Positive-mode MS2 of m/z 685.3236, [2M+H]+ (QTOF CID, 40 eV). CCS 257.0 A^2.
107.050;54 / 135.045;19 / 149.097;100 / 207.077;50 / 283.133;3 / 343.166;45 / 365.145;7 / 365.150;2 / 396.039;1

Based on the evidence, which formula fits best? C19H22N2O4. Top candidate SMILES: CC(C)Oc1ccc(CNC(=O)NCc2ccc3c(c2)OCO3)cc1.
